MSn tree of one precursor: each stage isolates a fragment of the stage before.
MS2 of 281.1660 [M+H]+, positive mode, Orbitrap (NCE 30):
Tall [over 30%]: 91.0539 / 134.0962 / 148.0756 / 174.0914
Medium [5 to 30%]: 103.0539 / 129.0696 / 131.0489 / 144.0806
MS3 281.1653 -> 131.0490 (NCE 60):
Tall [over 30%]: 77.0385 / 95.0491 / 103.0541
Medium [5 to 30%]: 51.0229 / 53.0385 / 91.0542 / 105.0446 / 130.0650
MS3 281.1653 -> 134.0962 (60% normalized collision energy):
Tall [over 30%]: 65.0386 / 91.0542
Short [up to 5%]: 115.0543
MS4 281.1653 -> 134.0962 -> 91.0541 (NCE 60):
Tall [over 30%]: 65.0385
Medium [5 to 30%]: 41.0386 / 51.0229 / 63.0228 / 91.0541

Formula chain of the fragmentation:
C18H21N2O+ -(C9H14N2)-> C9H7O+
C18H21N2O+ -(C9H9NO)-> C9H12N+ -(C2H5N)-> C7H7+
Formula: C18H20N2O
Smiles: c1cccc(CN(CCN)C(=O)C2Cc3ccccc32)c1
